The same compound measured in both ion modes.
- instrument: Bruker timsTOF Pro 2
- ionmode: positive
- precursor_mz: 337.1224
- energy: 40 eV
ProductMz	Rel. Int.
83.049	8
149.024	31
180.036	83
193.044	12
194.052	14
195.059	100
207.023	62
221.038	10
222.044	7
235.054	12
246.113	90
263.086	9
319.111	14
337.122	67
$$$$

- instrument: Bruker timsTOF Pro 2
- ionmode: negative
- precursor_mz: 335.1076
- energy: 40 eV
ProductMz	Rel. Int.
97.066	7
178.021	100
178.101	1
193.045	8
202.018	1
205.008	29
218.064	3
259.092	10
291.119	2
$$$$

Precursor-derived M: 336.1151 from 337.1224 as [M+H]+; 336.1149 from 335.1076 as [M-H]-.
Question: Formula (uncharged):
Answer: C16H20N2O4S
Question: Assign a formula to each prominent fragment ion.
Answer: from the [M-H]- precursor, 259.092 C14H15N2OS-, 205.008 C9H5N2O2S-, 193.045 C9H9N2OS-, 178.021 C8H6N2OS-, 97.066 C6H9O-
Question: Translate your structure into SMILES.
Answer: COc1cc2nc(C)sc2cc1NC(=O)CC(C)(C)CC(=O)O
